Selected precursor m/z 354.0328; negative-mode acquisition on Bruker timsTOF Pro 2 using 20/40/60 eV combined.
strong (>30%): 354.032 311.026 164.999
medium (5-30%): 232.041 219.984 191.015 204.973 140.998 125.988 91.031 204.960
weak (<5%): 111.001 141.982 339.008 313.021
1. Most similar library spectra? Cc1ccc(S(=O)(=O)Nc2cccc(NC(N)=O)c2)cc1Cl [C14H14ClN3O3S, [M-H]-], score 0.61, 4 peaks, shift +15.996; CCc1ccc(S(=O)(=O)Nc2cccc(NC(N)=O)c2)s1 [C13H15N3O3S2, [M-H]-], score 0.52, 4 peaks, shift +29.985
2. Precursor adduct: [M-H]-
3. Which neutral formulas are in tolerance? C14H14ClN3O4S (+2.0 ppm), C10H14ClN3O9 (-5.0 ppm), C20H6F5N (-5.5 ppm); 133 CHNOPSFCl formulas within 10 ppm
4. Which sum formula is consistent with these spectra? C14H14ClN3O4S
5. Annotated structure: C(N)(=O)Nc1cccc(NS(=O)(=O)c2ccc(OC)c(Cl)c2)c1
